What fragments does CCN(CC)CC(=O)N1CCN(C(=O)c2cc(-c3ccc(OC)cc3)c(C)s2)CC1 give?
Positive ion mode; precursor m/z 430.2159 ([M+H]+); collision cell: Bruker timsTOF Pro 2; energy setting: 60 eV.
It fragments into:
data = [
    (86.098, 100),
    (231.048, 19),
    (159.081, 12),
    (146.073, 4),
    (203.054, 4),
    (188.029, 3)
]
CCS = 210.1
